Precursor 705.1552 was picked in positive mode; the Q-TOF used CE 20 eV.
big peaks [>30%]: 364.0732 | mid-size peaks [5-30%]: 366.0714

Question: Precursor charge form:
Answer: [2M+Na]+
Question: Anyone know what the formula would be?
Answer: C17H15N3O3S
Question: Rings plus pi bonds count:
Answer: 12
